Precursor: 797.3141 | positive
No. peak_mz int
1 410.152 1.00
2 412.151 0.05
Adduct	[2M+Na]+
Formula	C20H25N3O3S
Instrument	Bruker timsTOF Pro 2
Collision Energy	60 eV
Ccs	260.6
